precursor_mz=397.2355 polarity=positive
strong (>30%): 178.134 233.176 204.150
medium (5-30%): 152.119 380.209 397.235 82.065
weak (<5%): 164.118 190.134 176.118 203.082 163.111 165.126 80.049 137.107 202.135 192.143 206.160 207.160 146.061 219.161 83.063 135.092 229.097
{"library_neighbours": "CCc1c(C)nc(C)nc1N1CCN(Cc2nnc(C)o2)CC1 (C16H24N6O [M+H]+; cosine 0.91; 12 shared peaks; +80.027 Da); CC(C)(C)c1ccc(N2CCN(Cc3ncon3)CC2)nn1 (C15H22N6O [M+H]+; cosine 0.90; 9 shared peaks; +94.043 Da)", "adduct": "[M+H]+", "formula": "C21H28N6O2", "fragments": "233.176 C13H21N4+, 204.150 C12H18N3+, 178.134 C10H16N3+", "smiles": "C1CN(CC(=O)Nc2ccccc2C(N)=O)CCN1c1cc(C)nc(C(C)C)n1", "instrument": "Bruker timsTOF Pro 2", "collision_energy": "40 eV", "ccs": "209.0"}
